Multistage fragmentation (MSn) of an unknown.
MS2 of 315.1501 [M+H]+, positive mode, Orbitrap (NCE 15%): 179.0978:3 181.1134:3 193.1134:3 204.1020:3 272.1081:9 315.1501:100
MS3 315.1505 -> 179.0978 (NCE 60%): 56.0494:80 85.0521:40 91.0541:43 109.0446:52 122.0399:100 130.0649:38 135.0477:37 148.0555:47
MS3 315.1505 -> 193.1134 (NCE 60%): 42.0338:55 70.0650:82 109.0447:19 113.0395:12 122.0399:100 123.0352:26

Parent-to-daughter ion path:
C18H20FN2O2+ -(C8H8O2)-> C10H12FN2+
C18H20FN2O2+ -(C7H6O2)-> C11H14FN2+
formula	C18H19FN2O2
smiles	O=C(COc1ccccc1)N1CCN(c2ccccc2F)CC1
